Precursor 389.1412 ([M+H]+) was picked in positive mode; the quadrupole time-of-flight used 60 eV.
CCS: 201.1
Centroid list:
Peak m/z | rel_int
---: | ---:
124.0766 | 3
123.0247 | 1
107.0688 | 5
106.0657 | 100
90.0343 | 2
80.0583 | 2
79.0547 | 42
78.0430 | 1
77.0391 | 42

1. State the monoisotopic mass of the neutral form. 388.1336
2. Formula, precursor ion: C22H18FN4O2+
3. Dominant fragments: 79.0547 C6H7+; 77.0391 C6H5+
4. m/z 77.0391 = C6H5+
5. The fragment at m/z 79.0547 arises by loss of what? C16H11FN4O2
6. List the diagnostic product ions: 77.0391 = phenyl
7. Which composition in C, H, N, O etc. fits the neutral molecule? C22H17FN4O2
8. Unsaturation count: 16
9. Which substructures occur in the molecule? amide; benzene ring; pyridine; aryl fluoride
10. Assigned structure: Cc1ccc(-c2nc(-c3cccc(NC(=O)c4ccccc4F)c3)no2)nc1C
